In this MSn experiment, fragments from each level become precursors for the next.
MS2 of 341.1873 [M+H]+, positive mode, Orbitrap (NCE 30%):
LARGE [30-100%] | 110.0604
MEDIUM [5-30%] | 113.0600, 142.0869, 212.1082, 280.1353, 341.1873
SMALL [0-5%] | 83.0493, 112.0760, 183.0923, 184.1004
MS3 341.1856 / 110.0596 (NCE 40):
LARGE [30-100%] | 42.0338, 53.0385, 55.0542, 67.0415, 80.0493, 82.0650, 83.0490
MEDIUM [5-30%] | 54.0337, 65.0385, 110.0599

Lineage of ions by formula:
C20H25N2O3+, minus C14H17NO2 gives C6H8NO+
1. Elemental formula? C20H24N2O3
2. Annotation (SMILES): COCC1(C(=O)Nc2ccc(Oc3ccc(C)cc3)cc2)CCNC1
